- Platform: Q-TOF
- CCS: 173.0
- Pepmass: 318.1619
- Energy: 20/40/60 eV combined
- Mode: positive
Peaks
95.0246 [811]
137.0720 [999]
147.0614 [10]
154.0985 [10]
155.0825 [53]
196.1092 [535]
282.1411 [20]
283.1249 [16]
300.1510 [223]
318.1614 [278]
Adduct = [M+H]+
Neutral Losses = H2O (water) to 300.1510
Formula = C17H20FN3O2
Groups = amide, alcohol, benzene ring, pyrrolidine, imidazole, aryl fluoride
Name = 5-(3-fluorophenyl)-1-[1-(propan-2-yl)-1H-imidazole-4-carbonyl]pyrrolidin-3-ol
Smiles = CC(C)n1cnc(C(=O)N2CC(O)CC2c2cccc(F)c2)c1
